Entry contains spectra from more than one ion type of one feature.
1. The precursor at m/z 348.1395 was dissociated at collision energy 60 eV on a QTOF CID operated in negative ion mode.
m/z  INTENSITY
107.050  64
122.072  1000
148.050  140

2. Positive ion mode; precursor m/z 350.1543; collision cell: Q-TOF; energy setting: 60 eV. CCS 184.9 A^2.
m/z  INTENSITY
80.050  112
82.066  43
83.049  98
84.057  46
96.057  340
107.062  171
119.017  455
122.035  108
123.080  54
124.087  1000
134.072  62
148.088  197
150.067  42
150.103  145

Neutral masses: 349.1468 from 348.1395 as [M-H]-, 349.1470 from 350.1543 as [M+H]+.
FORMULA	C17H23N3O3S
FRAGMENTS	from the [M-H]- precursor, 148.050 C7H6N3O-, 122.072 C6H8N3-, 107.050 C7H7O-
SMILES	O=C(CC1C=CCC1)Nc1cc(C2CC2)nn1C1CCS(=O)(=O)C1
